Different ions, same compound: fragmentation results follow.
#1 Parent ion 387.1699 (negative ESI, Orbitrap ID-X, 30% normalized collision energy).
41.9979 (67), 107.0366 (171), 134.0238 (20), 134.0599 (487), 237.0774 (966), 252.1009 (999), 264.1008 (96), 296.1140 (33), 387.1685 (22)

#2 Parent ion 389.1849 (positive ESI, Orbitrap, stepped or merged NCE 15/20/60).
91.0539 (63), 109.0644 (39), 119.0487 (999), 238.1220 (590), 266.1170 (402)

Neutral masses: 388.1772 from 387.1699 as [M-H]-, 388.1776 from 389.1849 as [M+H]+.
{"formula": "C24H24N2O3", "fragments": "from the [M-H]- precursor, 264.1008 C17H14NO2-, 252.1009 C16H14NO2-, 237.0774 C15H11NO2-, 134.0599 C8H8NO-, 107.0366 C6H5NO-", "smiles": "COc1ccc(NC(=O)C(Cc2ccccc2)NC(=O)c2ccc(C)cc2)cc1"}
